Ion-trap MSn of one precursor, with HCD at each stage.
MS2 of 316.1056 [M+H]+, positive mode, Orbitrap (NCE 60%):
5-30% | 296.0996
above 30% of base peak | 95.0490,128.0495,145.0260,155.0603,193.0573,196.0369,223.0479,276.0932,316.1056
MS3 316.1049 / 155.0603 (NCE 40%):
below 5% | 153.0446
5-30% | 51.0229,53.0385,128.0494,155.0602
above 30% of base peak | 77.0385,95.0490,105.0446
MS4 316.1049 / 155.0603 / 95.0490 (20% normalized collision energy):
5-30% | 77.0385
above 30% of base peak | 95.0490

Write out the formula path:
C17H13F3N3+, minus C7H6F3N gives C10H7N2+
Formula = C17H12F3N3
Name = N-(6-phenyl-3-pyridazinyl)-N-[3-(trifluoromethyl)phenyl]amine
Smiles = FC(F)(F)c1cccc(Nc2ccc(-c3ccccc3)nn2)c1
